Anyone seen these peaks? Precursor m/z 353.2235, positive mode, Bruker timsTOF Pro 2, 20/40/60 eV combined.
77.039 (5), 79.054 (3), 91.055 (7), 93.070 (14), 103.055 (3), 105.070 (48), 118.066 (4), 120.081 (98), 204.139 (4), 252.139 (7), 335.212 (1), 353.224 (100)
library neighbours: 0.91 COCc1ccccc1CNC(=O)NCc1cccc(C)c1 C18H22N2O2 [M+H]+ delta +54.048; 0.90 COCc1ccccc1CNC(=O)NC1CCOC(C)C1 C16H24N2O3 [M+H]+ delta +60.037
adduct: [M+H]+
candidate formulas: C22H28N2O2 (+3.3 ppm), C17H29ClN6 (+5.7 ppm), C15H25FN8O (+7.6 ppm), C16H33ClN2O4 (+9.5 ppm), C15H33N2O5P (+10.0 ppm); 30 CHNOPSFCl formulas within 10 ppm
formula: C22H28N2O2
precursor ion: C22H29N2O2+
fragments: 120.081 C8H10N+, 105.070 C8H9+, 93.070 C7H9+
smiles: Cc1ccccc1CC(=O)NCc1ccccc1CN1CCC(O)CC1
